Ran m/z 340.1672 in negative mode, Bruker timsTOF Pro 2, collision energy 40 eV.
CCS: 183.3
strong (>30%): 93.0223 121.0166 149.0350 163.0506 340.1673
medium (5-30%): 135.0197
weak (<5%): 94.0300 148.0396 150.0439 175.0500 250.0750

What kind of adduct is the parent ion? [M-H]-
Exact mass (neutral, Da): 341.1739
Give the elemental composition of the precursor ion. C19H22N3O3-
Key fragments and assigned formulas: 163.0506 C8H7N2O2-; 121.0166 C6H3NO2-; 93.0223 C5H3NO-
Formula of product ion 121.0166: C6H3NO2-
Which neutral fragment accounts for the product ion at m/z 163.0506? C11H15NO
What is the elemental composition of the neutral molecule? C19H23N3O3
Rings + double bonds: 10
Functional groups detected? amide; tertiary amine; benzene ring; pyridine; morpholine
Compound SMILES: CN(CC1OCCN(C)C1c1ccccc1)C(=O)c1ccc(O)nc1
Name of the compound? 6-hydroxy-N-methyl-N-{[(2S,3S)-4-methyl-3-phenylmorpholin-2-yl]methyl}pyridine-3-carboxamide
